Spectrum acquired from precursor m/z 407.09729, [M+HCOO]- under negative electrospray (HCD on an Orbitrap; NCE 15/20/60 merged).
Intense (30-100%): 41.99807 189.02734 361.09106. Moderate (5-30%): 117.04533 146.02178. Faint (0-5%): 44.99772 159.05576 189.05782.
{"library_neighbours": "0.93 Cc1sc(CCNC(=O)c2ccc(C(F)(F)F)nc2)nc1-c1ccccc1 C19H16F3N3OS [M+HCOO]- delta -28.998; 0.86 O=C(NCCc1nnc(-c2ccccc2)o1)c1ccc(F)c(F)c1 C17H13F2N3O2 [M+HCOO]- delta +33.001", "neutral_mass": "362.0991", "formula": "C17H13F3N4O2", "fragments": "361.09106 C17H12F3N4O2-; 117.04533 C7H5N2-; 41.99807 CNO-", "diagnostic_ions": "41.99807 = cyanate", "smiles": "O=C(NCCc1nnc(-c2ccccc2)o1)c1ccnc(C(F)(F)F)c1"}
